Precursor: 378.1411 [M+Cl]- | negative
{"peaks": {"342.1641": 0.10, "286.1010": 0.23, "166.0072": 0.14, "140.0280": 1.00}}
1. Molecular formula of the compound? C19H25N3OS
2. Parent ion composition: C19H25ClN3OS-
3. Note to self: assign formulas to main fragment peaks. 342.1641 C19H24N3OS-
4. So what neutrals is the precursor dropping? ClH (hydrogen chloride) to 342.1641
5. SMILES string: CCC(C(=O)Nc1c2c(nn1C(C)(C)C)CSC2)c1ccccc1
6. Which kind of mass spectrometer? Orbitrap ID-X
7. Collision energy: NCE 60
